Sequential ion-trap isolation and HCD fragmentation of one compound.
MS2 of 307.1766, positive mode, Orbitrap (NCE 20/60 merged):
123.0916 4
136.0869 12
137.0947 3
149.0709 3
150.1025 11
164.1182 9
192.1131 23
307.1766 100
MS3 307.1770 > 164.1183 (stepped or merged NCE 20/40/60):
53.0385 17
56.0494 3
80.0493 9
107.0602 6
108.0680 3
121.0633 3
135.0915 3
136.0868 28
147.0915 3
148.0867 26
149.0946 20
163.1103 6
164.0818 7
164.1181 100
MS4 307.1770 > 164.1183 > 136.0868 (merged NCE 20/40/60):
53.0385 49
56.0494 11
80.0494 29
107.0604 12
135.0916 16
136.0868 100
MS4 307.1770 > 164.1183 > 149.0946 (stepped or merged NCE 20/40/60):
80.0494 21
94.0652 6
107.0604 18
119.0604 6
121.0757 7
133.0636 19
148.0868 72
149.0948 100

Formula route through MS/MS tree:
C15H23N4O3+ -(C6H9NO3)-> C9H14N3+ -(C2H4)-> C7H10N3+
C15H23N4O3+ -(C6H9NO3)-> C9H14N3+ -(CH3)-> C8H11N3+
1. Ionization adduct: [M+H]+
2. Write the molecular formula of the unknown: C15H22N4O3
3. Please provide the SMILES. CCc1cc(N2CCOC(C(=O)N3CCOCC3)C2)ncn1
